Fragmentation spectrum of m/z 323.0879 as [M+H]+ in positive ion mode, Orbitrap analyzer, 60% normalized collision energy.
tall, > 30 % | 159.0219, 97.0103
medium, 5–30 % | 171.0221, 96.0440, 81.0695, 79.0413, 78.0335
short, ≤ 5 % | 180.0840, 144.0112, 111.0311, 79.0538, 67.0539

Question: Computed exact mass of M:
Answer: 322.0810
Question: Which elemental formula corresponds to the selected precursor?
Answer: C15H19N2O2S2+
Question: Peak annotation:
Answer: 159.0219 C5H7N2O2S+, 97.0103 C5H5S+, 81.0695 C6H9+, 79.0413 C5H5N+, 78.0335 C5H4N+
Question: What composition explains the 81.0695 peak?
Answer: C6H9+
Question: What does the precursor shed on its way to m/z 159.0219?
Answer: C10H12S
Question: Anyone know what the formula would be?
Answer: C15H18N2O2S2
Question: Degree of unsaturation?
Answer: 8
Question: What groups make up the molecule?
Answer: sulfonamide; pyridine; thiophene
Question: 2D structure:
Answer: c1(C2(CNS(=O)(=O)c3cccnc3)CCCC2)ccsc1
